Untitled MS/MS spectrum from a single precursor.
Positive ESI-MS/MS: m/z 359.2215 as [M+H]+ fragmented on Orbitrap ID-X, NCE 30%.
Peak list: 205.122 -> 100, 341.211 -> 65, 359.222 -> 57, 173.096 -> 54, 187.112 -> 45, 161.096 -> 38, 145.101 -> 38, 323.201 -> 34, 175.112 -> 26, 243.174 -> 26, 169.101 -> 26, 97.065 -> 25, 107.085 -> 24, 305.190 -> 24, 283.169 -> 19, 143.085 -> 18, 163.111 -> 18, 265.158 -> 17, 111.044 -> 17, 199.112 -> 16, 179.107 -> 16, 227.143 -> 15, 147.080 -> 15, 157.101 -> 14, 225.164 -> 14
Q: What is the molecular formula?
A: C22H30O4
Q: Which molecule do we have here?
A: Canrenoic acid
Q: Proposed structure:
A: CC12CCC(=O)C=C1C=CC1C2CCC2(C)C1CCC2(O)CCC(=O)O
